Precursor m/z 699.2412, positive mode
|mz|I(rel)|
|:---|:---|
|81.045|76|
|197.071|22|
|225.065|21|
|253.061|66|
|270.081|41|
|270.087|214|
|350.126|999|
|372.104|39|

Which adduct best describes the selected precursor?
[2M+H]+
Suggest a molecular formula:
C18H15N5O3
Substructure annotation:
amide; pyridine; furan; imidazole
Suggested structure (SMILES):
O=C(NCc1ncc[nH]1)c1cc(-c2ccco2)nc2onc(C3CC3)c12
Any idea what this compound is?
3-cyclopropyl-6-(furan-2-yl)-N-[(1H-imidazol-2-yl)methyl]-[1,2]oxazolo[5,4-b]pyridine-4-carboxamide
Instrument:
Bruker timsTOF Pro 2
Collision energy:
20/40/60 eV combined
Collision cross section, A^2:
248.0
